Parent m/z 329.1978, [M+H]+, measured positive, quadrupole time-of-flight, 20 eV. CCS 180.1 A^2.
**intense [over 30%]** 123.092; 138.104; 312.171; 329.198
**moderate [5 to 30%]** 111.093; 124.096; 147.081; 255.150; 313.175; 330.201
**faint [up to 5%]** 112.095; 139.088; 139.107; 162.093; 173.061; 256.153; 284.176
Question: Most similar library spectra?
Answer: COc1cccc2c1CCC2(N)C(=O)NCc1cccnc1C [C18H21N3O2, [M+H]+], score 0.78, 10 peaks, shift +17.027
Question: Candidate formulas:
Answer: C9H26FN8O2P (+1.5 ppm), C18H24N4O2 (+1.8 ppm), C14H29FO7 (+2.4 ppm), C13H25ClN8 (+4.4 ppm); 29 CHNOPSFCl formulas within 10 ppm
Question: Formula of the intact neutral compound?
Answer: C18H24N4O2
Question: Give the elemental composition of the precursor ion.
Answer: C18H25N4O2+
Question: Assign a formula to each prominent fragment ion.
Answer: 312.171 C18H22N3O2+; 147.081 C10H11O+; 138.104 C7H12N3+; 123.092 C7H11N2+; 111.093 C6H11N2+
Question: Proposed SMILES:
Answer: COc1cccc2c1CCC2(N)C(=O)NCc1c(C)nn(C)c1C
